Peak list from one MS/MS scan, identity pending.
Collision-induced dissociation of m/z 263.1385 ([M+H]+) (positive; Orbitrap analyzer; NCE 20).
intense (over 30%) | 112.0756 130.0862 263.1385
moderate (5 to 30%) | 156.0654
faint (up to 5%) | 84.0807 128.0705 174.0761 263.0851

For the [M+H]+ case the neutral comes to 263.1385 - 1.0073 = 262.1312 Da.
8 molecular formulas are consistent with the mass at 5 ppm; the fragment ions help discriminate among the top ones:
C8H19N6O2P +2.0 ppm, 88%
C14H18N2O3 -2.0 ppm, 98%
C7H15FN8O2 +3.9 ppm, 88%
In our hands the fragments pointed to C14H18N2O3: -2.0 ppm, RDBE 7.
Fragment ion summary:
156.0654 C7H10NO3+, loss of C7H9N
130.0862 C6H12NO2+, loss of C8H7NO
128.0705 C6H10NO2+, loss of C8H9NO
112.0756 C6H10NO+, loss of C8H9NO2
84.0807 C5H10N+, loss of C9H9NO3; tetrahydropyridinium (piperidine type)
Cleaved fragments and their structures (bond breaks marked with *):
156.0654 *C(=O)N1CCC(C(=O)O)CC1
130.0862 *N1CCC(C(=O)O)CC1
128.0705 *N1CCC(C(=O)O)CC1
84.0807 *C1CCN(*)CC1
The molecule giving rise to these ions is Cc1cccc(NC(=O)N2CCC(C(=O)O)CC2)c1 (C14H18N2O3).
